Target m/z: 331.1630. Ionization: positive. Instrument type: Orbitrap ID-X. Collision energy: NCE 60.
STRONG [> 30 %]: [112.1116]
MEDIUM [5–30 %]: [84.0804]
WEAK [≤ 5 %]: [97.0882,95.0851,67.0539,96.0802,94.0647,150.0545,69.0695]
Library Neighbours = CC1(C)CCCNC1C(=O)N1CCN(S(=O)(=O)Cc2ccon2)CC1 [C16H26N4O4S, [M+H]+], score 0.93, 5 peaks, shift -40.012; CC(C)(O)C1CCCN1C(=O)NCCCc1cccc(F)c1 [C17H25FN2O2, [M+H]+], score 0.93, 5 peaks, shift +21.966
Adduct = [M+H]+
Formula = C16H21F3N2O2
Diagnostic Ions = 84.0804 = tetrahydropyridinium (piperidine type)
Groups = amide, secondary amine, benzene ring, piperidine, trifluoromethyl
Smiles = c1cccc(OC(F)(F)F)c1CNC(=O)C1NCCCC1(C)C
